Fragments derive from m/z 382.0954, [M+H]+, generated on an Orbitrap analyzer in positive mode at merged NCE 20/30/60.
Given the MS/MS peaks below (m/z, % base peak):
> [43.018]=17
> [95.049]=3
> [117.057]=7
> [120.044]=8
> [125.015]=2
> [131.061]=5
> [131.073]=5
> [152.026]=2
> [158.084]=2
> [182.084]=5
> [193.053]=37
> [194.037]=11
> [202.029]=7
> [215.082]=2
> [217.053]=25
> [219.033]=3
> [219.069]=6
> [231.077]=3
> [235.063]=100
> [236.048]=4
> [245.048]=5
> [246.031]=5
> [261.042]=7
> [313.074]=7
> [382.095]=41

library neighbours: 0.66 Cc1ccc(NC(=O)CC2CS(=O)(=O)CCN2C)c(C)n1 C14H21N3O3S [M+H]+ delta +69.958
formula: C20H16ClN3O3
smiles: CC(=O)C1=NN(c2cccc(Cl)c2C)C2C(=O)N(c3ccccc3)C(=O)C12
